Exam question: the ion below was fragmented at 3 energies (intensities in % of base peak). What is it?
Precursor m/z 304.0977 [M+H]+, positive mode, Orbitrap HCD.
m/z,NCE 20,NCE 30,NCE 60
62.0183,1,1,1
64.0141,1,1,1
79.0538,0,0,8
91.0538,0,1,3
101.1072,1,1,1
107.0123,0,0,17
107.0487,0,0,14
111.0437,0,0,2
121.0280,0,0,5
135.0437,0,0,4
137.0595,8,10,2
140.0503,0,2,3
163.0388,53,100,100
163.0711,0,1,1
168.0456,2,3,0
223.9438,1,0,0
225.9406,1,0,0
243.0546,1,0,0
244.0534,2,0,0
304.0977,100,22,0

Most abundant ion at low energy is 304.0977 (C16H15FNO4+); at high energy it is 163.0388 (C9H7O3+).
1. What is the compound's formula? C16H14FNO4
2. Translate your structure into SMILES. COc1cc(NC(=O)c2cccc3c2OCCO3)ccc1F
